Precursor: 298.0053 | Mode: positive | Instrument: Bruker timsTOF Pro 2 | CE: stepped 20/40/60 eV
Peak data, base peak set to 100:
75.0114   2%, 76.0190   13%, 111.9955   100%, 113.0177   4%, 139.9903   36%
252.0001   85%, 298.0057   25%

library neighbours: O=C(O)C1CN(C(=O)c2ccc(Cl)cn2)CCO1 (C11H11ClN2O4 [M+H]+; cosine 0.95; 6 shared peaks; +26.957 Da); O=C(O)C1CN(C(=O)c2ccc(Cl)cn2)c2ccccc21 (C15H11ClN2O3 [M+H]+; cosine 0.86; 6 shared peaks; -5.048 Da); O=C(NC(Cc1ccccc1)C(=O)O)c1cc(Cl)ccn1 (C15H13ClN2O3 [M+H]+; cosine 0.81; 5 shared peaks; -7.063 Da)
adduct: [M+H]+
formula: C11H8ClN3O3S
fragments: 252.0001 C10H7ClN3OS+, 139.9903 C6H3ClNO+, 113.0177 C4H5N2S+, 111.9955 C5H3ClN+, 76.0190 C5H2N+
smiles: O=C(O)Cc1csc(NC(=O)c2ccc(Cl)cn2)n1
